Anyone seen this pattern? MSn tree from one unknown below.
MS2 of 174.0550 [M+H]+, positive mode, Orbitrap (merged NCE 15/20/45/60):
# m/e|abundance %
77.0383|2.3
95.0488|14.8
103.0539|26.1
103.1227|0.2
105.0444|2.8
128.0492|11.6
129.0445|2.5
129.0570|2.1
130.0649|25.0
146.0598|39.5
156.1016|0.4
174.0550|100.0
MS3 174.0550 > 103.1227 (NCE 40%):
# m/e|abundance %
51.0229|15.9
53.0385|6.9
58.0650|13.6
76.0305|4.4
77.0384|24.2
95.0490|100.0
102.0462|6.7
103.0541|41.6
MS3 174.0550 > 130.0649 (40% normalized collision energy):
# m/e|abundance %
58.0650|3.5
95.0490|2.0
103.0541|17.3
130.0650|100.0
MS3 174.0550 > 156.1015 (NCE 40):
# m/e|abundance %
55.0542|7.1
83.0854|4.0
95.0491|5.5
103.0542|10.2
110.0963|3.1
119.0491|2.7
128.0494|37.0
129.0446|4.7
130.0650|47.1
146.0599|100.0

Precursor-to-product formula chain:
C10H8NO2+ -(CO2)-> C9H8N+
- What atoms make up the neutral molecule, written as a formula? C10H7NO2
- Can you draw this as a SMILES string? O=C(O)c1cncc2ccccc12
- Name: Isoquinoline-4-carboxylic acid
